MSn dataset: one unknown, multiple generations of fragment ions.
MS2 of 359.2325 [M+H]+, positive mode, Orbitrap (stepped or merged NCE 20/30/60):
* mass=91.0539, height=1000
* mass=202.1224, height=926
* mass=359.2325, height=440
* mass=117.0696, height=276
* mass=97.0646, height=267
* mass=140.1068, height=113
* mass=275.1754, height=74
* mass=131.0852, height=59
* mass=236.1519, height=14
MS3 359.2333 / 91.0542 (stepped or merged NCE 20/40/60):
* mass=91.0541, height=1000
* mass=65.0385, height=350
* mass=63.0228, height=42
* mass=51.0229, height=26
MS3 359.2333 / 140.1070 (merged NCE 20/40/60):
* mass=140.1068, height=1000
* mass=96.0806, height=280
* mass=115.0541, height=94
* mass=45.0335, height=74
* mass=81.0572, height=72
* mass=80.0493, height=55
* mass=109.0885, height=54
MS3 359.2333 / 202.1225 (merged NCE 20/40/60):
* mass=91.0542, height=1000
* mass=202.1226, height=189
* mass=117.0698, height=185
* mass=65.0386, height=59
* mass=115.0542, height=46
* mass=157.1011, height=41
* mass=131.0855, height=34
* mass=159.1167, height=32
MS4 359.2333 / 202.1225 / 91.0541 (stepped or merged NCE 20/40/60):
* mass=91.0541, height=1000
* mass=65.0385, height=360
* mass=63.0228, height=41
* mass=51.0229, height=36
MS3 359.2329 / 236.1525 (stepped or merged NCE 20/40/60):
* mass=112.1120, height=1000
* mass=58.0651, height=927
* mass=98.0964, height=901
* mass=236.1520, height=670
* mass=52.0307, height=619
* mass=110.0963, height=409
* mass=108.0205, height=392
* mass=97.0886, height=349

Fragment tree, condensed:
C21H31N2O3+, minus C14H24N2O3 gives C7H7+
C21H31N2O3+, minus C13H17NO2 gives C8H14NO+
C21H31N2O3+, minus C8H15NO2 gives C13H16NO+, minus C6H9NO gives C7H7+
C21H31N2O3+, minus C8H11O gives C13H20N2O2+
Formula	C21H30N2O3
Smiles	O=C(N1CCC(Cc2ccccc2)CC1)N1CCOC2(CCCOC2)C1
